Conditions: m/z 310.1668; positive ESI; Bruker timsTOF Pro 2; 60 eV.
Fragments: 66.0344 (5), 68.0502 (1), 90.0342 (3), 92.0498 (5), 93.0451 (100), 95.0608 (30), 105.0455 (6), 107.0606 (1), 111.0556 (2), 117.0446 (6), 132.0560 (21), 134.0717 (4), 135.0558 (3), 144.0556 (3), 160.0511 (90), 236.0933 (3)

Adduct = [M+H]+
Formula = C17H19N5O
Name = N-(1-tert-butyl-1H-1,3-benzodiazol-2-yl)-5-methylpyrazine-2-carboxamide
Smiles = Cc1cnc(C(=O)Nc2nc3ccccc3n2C(C)(C)C)cn1
